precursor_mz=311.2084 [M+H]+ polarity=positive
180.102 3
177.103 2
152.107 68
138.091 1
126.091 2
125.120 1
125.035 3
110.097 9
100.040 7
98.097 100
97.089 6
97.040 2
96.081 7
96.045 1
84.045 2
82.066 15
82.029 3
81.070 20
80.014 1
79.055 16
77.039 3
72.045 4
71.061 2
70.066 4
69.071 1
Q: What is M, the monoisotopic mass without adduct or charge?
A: 310.2005
Q: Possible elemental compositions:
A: C15H26N4O3 (+2.0 ppm), C13H28F2N4S (+2.7 ppm), C9H27N8O2P (+5.4 ppm), C15H29ClF2N2 (+7.7 ppm); 14 CHNOPSFCl formulas within 10 ppm
Q: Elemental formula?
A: C15H26N4O3
Q: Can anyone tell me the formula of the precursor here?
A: C15H27N4O3+
Q: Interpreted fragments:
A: 152.107 C9H14NO+; 110.097 C7H12N+; 98.097 C6H12N+; 97.089 C6H11N+; 96.081 C6H10N+; 82.066 C5H8N+; 81.070 C6H9+; 79.055 C6H7+
Q: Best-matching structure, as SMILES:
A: CCOCC1CCCCN1C(=O)CCc1nc(N(C)C)no1
Q: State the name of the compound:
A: 3-[3-(dimethylamino)-1,2,4-oxadiazol-5-yl]-1-[2-(ethoxymethyl)piperidin-1-yl]propan-1-one
Q: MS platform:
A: Bruker timsTOF Pro 2
Q: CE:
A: 60 eV
Q: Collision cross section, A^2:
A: 175.1
